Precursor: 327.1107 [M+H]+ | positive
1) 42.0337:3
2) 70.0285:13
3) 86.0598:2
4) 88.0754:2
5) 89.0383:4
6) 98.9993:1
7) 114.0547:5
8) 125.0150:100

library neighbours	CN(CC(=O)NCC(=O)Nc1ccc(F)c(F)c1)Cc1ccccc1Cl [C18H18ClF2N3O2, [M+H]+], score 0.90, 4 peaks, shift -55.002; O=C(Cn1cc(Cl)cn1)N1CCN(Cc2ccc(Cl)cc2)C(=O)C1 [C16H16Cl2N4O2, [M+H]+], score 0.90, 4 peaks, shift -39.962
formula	C15H19ClN2O4
precursor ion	C15H20ClN2O4+
fragments	125.0150 C7H6Cl+, 114.0547 C5H8NO2+, 89.0383 C7H5+, 70.0285 C3H4NO+
smiles	O=C(O)CCN(Cc1ccc(Cl)cc1)C(=O)N1CCOCC1
instrument	Orbitrap ID-X
collision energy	NCE 60
